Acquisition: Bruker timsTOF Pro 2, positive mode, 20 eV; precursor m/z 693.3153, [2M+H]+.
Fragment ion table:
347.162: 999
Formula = C19H18N6O
Fragments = 347.162 C19H19N6O+
